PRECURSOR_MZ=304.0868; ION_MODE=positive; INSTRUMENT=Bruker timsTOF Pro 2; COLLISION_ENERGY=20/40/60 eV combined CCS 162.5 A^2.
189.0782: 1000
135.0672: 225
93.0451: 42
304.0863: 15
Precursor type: [M+H]+. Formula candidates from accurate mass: C13H13N5O2S (+1.7 ppm), C10H11F2N5O4 (+5.3 ppm), C15H14ClN3O2 (+6.8 ppm); 50 CHNOPSFCl formulas within 10 ppm. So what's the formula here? C13H13N5O2S. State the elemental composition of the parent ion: C13H14N5O2S+. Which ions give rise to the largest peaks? 189.0782 C9H9N4O+; 135.0672 C6H7N4+; 93.0451 C5H5N2+. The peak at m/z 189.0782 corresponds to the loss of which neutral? C4H5NOS. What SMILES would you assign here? c1(CCn2c(C)csc2=O)nc(-c2ncc(C)cn2)no1. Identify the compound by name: 4-methyl-3-{2-[3-(5-methylpyrimidin-2-yl)-1,2,4-oxadiazol-5-yl]ethyl}-2,3-dihydro-1,3-thiazol-2-one.
